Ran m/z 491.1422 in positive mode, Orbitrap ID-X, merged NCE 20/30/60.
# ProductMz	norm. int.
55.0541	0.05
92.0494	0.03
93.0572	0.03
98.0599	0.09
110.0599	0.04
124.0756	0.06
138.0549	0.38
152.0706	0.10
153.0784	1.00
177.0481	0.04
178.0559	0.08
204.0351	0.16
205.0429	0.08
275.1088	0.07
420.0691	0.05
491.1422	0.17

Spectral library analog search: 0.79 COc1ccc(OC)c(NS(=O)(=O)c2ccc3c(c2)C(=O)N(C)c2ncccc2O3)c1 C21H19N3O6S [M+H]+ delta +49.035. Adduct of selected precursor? [M+H]+. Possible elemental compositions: C22H26N4O5S2 (+0.9 ppm), C16H23ClF4N6O5 (-1.1 ppm), C15H24F2N4O12 (-1.9 ppm), C22H26F3O7P (-3.9 ppm); 217 CHNOPSFCl formulas within 5 ppm. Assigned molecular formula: C22H26N4O5S2. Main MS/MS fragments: 205.0429 C10H9N2OS+, 178.0559 C9H10N2S+, 153.0784 C8H11NO2+, 152.0706 C8H10NO2+, 138.0549 C7H8NO2+, 124.0756 C7H10NO+, 98.0599 C5H8NO+, 55.0541 C4H7+. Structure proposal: COc1ccc(NS(=O)(=O)c2cc(-c3nc(C)c(C(=O)N4CCCC4)s3)n(C)c2)c(OC)c1.
